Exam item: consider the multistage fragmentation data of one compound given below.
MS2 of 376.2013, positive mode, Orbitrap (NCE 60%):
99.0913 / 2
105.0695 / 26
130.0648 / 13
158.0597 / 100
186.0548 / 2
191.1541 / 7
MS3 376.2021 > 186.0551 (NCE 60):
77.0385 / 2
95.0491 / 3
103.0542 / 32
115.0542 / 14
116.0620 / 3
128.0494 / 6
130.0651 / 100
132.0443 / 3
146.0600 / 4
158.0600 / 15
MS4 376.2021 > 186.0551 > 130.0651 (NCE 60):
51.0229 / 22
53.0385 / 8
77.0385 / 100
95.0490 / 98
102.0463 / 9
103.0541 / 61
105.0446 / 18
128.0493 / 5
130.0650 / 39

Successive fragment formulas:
C23H26N3O2+ -(C12H18N2)-> C11H8NO2+ -(C2O2)-> C9H8N+
Question: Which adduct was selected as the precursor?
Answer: [M+H]+
Question: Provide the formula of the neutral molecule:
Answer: C23H25N3O2
Question: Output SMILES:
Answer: O=C(Cc1cc2ccccc2[nH]c1=O)N1CCN(CCc2ccccc2)CC1
